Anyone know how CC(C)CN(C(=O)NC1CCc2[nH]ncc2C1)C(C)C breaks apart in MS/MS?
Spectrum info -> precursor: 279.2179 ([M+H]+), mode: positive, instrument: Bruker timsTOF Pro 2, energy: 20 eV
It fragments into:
100.077 17 C5H10NO+
116.144 100 C7H18N+
121.077 10 C7H9N2+
142.123 26 C8H16NO+
164.082 10 C8H10N3O+
237.172 2 C12H21N4O+
279.219 77 C15H27N4O+
CCS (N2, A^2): 167.4
